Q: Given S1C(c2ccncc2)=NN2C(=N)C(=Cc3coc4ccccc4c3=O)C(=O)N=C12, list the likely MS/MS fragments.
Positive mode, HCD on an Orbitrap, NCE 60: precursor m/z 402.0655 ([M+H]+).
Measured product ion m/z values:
30-100%	105.045 [C6H5N2+], 123.014, 196.039 [C12H6NO2+], 222.078, 224.034 [C13H6NO3+]
5-30%	79.041 [C5H5N+], 120.056 [C6H6N3+], 121.028, 137.017 [C6H5N2S+], 179.039 [C7H7N4S+], 195.067, 221.070
